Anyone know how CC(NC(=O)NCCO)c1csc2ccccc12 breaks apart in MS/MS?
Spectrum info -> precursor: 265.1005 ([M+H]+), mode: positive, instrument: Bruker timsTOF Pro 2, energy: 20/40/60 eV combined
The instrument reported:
[161.0426,100] (C10H9S+) / [128.0626,66] / [117.0701,19] / [115.0543,14] / [127.0552,6] / [91.0556,5] / [162.0413,5] / [162.0499,4] (C10H10S+) / [105.0694,3] / [102.0462,3] / [77.0392,3] (C6H5+)
